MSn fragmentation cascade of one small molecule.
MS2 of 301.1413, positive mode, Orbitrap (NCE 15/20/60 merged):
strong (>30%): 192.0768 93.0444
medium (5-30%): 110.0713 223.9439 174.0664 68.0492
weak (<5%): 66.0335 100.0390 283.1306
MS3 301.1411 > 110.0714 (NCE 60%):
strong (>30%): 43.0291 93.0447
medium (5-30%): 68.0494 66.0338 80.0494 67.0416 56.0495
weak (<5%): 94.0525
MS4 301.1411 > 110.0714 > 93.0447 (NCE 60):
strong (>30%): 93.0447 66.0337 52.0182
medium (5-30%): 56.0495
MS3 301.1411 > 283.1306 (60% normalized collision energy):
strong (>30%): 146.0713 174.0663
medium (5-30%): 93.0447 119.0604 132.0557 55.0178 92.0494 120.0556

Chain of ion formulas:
C14H17N6O2+ -(C9H9N3O2)-> C5H8N3+ -(H3N)-> C5H5N2+
C14H17N6O2+ -(H2O)-> C14H15N6O+
Name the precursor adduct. [M+H]+. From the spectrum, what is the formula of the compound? C14H16N6O2. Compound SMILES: c1(C=NNC(=O)CCC(=O)NN=Cc2ccc[nH]2)ccc[nH]1.
